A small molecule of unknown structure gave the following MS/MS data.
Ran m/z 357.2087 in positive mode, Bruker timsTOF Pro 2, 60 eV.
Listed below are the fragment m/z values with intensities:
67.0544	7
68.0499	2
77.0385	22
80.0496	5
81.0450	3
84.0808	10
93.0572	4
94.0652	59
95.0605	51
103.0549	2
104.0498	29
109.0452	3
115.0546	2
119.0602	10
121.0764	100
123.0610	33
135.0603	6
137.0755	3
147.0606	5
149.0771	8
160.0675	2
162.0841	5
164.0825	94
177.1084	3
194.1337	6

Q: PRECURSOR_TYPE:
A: [M+H]+
Q: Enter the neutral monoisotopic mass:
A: 356.2012
Q: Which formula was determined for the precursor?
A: C20H26FN4O+
Q: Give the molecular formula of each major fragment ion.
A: 164.0825 C8H10N3O+; 123.0610 C8H8F+; 121.0764 C7H9N2+; 104.0498 C7H6N+; 95.0605 C5H7N2+; 94.0652 C6H8N+; 84.0808 C5H10N+; 77.0385 C6H5+
Q: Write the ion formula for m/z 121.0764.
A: C7H9N2+
Q: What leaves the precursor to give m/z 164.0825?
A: C12H16FN
Q: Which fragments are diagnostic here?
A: 84.0808 = tetrahydropyridinium (piperidine type), 77.0385 = phenyl
Q: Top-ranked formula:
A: C20H25FN4O
Q: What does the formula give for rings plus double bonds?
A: 10
Q: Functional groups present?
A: urea; benzene ring; piperidine; imidazole; aryl fluoride
Q: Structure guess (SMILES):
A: Cc1cc(F)ccc1C1CCN(C(=O)NC2CCc3[nH]cnc3C2)CC1
